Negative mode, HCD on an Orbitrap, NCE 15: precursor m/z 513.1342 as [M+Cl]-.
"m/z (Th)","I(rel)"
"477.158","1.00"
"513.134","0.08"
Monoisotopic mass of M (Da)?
478.1652
Which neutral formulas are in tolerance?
C25H23FN4O5 (-0.9 ppm), C16H28ClF4N6O2P (+2.5 ppm), C20H41Cl2O2PS2 (-3.1 ppm), C24H26F3N2O3P (+3.1 ppm), C11H28F5N8O3PS (-3.1 ppm); 162 CHNOPSFCl formulas within 5 ppm
Formula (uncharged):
C25H23FN4O5
Which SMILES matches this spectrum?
COc1ccc(CCn2c(=O)c3ncccc3n(CC(=O)Nc3ccc(F)cc3)c2=O)cc1OC
